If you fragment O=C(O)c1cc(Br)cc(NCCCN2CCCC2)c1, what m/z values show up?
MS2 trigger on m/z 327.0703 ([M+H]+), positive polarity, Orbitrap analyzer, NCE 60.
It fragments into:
Major (above 30% of base peak) at m/z 227.966 [C8H7BrNO2+]	84.080 [C5H10N+].
Moderate (5-30%) at m/z 112.112 [C7H14N+]	72.080 [C4H10N+].
Minor (below 5%) at m/z 70.065 [C4H8N+]	55.054 [C4H7+]	42.034 [C2H4N+].
